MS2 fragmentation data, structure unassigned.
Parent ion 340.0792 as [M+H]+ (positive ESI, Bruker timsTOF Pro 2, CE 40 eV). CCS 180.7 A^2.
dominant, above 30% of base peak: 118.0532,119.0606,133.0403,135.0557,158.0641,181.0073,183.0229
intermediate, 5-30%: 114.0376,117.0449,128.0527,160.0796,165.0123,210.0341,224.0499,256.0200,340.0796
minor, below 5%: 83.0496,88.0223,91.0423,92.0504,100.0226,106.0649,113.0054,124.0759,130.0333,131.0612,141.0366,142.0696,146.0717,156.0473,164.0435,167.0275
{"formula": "C14H17N3O3S2", "smiles": "O=S(=O)(c1c[nH]c2ncccc12)N1CCSC2COCCC21"}
